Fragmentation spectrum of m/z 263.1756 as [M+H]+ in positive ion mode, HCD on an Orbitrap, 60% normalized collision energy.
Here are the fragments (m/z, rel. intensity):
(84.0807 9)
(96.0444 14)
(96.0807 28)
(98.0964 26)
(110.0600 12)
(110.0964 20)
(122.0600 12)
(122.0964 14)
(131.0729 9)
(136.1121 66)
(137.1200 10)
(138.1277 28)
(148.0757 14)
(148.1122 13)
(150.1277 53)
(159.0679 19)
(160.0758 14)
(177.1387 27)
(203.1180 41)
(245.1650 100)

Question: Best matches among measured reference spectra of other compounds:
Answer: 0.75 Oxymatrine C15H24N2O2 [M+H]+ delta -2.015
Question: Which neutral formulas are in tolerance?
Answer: C15H22N2O2 (+0.7 ppm), C8H22N8S (-1.9 ppm), C12H23FN2O3 (-3.6 ppm), C10H23ClN6 (+4.0 ppm)
Question: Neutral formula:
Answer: C15H22N2O2
Question: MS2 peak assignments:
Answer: 245.1650 C15H21N2O+, 150.1277 C10H16N+, 136.1121 C9H14N+
Question: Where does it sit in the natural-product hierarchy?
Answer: Alkaloids / Lysine alkaloids
Question: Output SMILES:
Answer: O=C1C=CCC2C3CCC[N+]4([O-])CCCC(CN12)C34
Question: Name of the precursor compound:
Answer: Oxysophocarpine
Question: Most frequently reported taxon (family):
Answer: Fabaceae
